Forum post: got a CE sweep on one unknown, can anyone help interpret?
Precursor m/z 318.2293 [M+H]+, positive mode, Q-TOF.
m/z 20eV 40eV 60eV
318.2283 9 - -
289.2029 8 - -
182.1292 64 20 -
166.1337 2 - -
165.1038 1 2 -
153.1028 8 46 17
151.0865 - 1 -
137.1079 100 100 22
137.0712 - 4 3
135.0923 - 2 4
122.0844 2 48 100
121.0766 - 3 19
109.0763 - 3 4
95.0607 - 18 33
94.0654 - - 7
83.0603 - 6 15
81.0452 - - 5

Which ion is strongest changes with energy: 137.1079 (C8H13N2+) at the low end, 122.0844 (C7H10N2+) at the high end.
Formula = C17H27N5O
Smiles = Cn1nccc1C1OCCC1CNCc1c[nH]nc1C(C)(C)C
